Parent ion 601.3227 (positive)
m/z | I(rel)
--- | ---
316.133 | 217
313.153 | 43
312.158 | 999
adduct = [2M+Na]+
neutral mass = 289.1678
formula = C17H23NO3
instrument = Bruker timsTOF Pro 2
collision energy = 20 eV
